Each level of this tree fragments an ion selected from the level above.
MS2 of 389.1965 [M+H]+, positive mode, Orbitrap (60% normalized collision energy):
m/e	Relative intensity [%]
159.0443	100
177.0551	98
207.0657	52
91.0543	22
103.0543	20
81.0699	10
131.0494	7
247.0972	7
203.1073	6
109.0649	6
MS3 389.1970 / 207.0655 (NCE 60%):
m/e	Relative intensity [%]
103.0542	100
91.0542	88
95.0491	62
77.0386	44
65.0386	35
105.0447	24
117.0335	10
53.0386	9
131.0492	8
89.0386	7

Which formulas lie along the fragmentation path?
C22H29O6+, minus C11H18O2 gives C11H11O4+
Formula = C22H28O6
Smiles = c1(O)c(CC=C(C)CCC=C(C)CCC(=O)O)c(OC)c(C)c2c1C(=O)OC2
Name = Mycophenolic acid IV
